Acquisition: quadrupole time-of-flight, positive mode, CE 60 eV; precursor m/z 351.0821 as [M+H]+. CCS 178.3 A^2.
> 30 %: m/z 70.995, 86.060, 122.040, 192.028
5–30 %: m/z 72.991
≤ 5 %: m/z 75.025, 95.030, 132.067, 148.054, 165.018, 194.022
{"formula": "C16H15FN2O4S", "smiles": "OC(=O)C1CN(C(=O)Cc2csc(-c3cccc(F)c3)n2)CCO1"}
